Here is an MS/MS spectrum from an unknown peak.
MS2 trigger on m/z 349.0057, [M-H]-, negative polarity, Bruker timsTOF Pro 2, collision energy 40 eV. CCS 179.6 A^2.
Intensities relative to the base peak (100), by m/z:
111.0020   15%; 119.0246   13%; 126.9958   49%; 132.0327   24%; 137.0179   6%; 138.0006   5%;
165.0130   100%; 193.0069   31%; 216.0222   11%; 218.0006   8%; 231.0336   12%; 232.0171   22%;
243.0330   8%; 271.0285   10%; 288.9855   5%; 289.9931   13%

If [M-H]- is correct, the neutral compound is 349.0057 + 1.0073 = 350.0130 Da.
Elemental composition C15H11ClN2O4S (+0.5 ppm, RDBE 11), picked from 144 formulas within 10 ppm.
Sub-formulas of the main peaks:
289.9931 C13H7ClN2O2S-, loss of C2H3O2
288.9855 C13H6ClN2O2S-, loss of C2H4O2
193.0069 C10H6ClO2-, loss of C5H4N2O2S
165.0130 C7H5N2OS-, loss of C8H5ClO3
137.0179 C6H5N2S-, loss of C9H5ClO4
126.9958 C6H4ClO-, loss of C9H6N2O3S
111.0020 C4H3N2S-, loss of C11H7ClO4
Bond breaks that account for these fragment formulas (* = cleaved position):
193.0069 *C(=O)C1=Cc2cc(Cl)ccc2OC1
126.9958 *Oc1ccc(Cl)cc1*
111.0020 *NCc1nc(*)cs1
Pretty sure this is O=C(NCc1nc(C(=O)O)cs1)C1=Cc2cc(Cl)ccc2OC1 - formula checks out as C15H11ClN2O4S.
